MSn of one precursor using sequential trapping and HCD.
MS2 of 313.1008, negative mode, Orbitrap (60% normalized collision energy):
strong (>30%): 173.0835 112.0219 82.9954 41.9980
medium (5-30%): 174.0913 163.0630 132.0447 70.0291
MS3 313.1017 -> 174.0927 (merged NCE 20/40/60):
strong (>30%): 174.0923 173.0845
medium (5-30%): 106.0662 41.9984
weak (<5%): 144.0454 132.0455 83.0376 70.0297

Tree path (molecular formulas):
C17H17N2O2S- -(C6H5NOS)-> C11H12NO-
Precursor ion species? [M-H]-. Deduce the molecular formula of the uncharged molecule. C17H18N2O2S. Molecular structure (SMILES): O=C(Cc1ccc(NC(=O)C2CC2)cc1)NCc1cccs1.
